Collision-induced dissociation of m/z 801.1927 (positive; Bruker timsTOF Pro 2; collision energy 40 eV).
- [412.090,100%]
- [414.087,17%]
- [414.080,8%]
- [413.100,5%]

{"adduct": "[2M+Na]+", "formula": "C18H19ClF3NO3"}
